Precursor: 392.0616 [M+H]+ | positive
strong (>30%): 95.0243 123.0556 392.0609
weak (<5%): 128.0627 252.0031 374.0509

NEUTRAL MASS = 391.0532
FORMULA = C17H18BrN3O3
NEUTRAL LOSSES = H2O (water) to 374.0509
NAME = rac-(3R,4S)-4-(4-bromophenyl)-1-(1-ethyl-1H-pyrazole-4-carbonyl)pyrrolidine-3-carboxylic acid
SMILES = CCn1cc(C(=O)N2CC(C(=O)O)C(c3ccc(Br)cc3)C2)cn1
INSTRUMENT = Bruker timsTOF Pro 2
COLLISION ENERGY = 20/40/60 eV combined
CCS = 189.1
